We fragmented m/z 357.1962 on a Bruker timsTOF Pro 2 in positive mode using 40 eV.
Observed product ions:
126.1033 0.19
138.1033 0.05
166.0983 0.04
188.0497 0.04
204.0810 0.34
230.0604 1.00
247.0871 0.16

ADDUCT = [M+H]+
NEUTRAL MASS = 356.1882
PRECURSOR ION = C16H29N4O3S+
FRAGMENTS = 126.1033 C6H12N3+
FORMULA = C16H28N4O3S
RDBE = 5
GROUPS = amide, long alkyl chain
SMILES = CC(C)c1nnc(S(=O)(=O)CC(=O)NC2CCCCCCC2)n1C
